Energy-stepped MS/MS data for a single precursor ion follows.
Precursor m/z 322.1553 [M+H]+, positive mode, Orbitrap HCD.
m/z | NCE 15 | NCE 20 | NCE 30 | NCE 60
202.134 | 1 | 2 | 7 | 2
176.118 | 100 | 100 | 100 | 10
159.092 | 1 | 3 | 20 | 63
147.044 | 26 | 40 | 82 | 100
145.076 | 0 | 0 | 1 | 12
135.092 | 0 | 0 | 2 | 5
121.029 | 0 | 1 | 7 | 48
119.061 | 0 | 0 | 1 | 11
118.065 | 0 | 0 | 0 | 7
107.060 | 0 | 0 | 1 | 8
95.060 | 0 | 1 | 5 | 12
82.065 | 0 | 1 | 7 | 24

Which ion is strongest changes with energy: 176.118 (C10H14N3+) at the low end, 147.044 (C9H7O2+) at the high end.
Question: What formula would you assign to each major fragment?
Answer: 176.118 C10H14N3+, 159.092 C10H11N2+, 147.044 C9H7O2+, 145.076 C9H9N2+, 121.029 C7H5O2+, 119.061 C7H7N2+, 95.060 C5H7N2+, 82.065 C5H8N+
Question: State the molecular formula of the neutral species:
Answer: C19H19N3O2
Question: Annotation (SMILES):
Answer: O=C(C=CN1CC2CC1CN2c1ccccn1)c1ccccc1O
Question: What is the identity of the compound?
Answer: 1-(2-hydroxyphenyl)-3-[5-(pyridin-2-yl)-2,5-diazabicyclo[2.2.1]heptan-2-yl]prop-2-en-1-one
